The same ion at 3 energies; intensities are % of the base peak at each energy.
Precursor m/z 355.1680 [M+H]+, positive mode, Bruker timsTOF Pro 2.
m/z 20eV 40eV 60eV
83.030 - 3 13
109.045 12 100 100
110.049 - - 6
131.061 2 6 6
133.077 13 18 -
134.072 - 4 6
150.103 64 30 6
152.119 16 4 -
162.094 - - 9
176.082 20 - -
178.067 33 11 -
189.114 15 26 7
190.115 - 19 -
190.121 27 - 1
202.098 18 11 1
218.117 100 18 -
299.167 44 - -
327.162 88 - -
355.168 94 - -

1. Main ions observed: 176.082 C9H10N3O+, 152.119 C8H14N3+, 150.103 C8H12N3+, 133.077 C8H9N2+, 109.045 C7H6F+
2. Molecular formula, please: C18H19FN6O
3. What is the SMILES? O=C(c1cn(Cc2cccc(F)c2)nn1)N1CCCC(c2ccn[nH]2)C1
